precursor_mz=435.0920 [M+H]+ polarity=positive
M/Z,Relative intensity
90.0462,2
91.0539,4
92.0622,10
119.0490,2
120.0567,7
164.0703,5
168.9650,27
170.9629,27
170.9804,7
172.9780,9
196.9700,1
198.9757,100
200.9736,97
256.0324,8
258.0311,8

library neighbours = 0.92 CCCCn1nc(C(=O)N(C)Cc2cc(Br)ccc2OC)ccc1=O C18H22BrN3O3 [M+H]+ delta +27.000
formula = C20H23BrN2O4
smiles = COc1ccc(Br)cc1CN(C)C(C)C(=O)Nc1ccc2c(c1)OCCO2
name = 2-{[(5-bromo-2-methoxyphenyl)methyl](methyl)amino}-N-(2,3-dihydro-1,4-benzodioxin-6-yl)propanamide
instrument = Bruker timsTOF Pro 2
collision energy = 40 eV
ccs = 199.1
